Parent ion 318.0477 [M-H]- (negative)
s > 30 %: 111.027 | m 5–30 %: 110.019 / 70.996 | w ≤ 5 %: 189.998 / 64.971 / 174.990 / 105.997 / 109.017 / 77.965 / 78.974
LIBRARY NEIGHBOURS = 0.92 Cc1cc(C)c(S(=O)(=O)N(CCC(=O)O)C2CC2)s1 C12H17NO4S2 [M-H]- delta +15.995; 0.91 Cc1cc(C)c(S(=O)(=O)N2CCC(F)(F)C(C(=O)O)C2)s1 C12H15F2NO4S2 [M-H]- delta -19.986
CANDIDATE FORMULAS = C12H17NO5S2 (+0.5 ppm), C10H14ClF4N3S (+5.2 ppm), C11H18N3O2PS2 (-8.9 ppm); 70 CHNOPSFCl formulas within 10 ppm
FORMULA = C12H17NO5S2
FRAGMENTS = 111.027 C6H7S-; 110.019 C6H6S-; 64.971 HO2S-
GROUPS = carboxylic acid, sulfonamide, morpholine, thiophene
SMILES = Cc1cc(C)c(S(=O)(=O)N2CCOCC2CC(=O)O)s1
INSTRUMENT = Bruker timsTOF Pro 2
COLLISION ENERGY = 60 eV
CCS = 168.8
